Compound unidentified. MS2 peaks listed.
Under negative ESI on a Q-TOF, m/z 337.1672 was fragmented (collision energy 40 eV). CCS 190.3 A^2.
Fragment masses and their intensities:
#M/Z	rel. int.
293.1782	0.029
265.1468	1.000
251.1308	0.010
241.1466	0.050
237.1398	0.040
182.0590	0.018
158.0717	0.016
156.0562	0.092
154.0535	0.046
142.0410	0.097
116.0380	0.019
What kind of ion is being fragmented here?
[M-H]-
Neutral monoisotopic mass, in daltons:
338.1743
Precursor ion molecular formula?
C19H21N4O2-
Loss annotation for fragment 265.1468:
C3H4O2
Assigned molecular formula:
C19H22N4O2
How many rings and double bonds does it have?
11
Inferred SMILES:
O=C(O)CCCc1nc2ccccc2c2nc(C3CCCCC3)nn12
